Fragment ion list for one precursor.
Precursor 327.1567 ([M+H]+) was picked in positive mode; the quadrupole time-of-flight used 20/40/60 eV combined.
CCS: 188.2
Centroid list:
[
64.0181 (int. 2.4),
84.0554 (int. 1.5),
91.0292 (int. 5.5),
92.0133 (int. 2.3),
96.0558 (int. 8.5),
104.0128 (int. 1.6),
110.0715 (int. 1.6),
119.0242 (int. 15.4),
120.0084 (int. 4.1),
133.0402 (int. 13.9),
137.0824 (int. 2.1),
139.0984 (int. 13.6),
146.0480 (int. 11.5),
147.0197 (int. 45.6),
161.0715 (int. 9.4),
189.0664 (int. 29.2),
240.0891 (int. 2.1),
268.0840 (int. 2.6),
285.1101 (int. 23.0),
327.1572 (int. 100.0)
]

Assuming [M+H]+, subtracting the adduct gives 327.1567 - 1.0073 = 326.1494 Da for the neutral.
44 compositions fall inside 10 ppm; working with C16H18N6O2 (+0.9 ppm; RDBE 11).
Interpreting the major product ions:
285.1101 C13H13N6O2+, loss of propene (C3H6)
189.0664 C10H9N2O2+, loss of C6H10N4
147.0197 C7H3N2O2+, loss of C9H16N4
133.0402 C7H5N2O+, loss of C9H14N4O
119.0242 C6H3N2O+, loss of C10H16N4O
Answer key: 5-{3-methyl-5H,6H,7H,8H-[1,2,4]triazolo[4,3-a]pyrazine-7-carbonyl}-3-propyl-[1,2]oxazolo[5,4-b]pyridine (C16H18N6O2); SMILES CCCc1noc2ncc(C(=O)N3CCn4c(C)nnc4C3)cc12
